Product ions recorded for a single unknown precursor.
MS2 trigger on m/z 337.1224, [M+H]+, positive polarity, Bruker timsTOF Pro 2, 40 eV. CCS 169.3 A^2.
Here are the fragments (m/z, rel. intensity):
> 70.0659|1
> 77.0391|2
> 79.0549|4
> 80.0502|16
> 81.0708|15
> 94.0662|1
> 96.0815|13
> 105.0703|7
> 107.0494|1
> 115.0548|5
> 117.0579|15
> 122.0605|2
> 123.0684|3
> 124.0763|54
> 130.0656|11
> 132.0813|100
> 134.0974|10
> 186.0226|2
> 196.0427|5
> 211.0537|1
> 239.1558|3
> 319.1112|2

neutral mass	336.1144
fragments	134.0974 C9H12N+; 132.0813 C9H10N+; 130.0656 C9H8N+; 124.0763 C7H10NO+; 117.0579 C8H7N+; 96.0815 C6H10N+; 81.0708 C6H9+; 80.0502 C5H6N+
formula	C16H20N2O4S
groups	carboxylic acid, sulfonamide, benzene ring, pyrrolidine
smiles	O=C(O)C1CC2CCC1N2S(=O)(=O)N1CCc2ccccc2C1
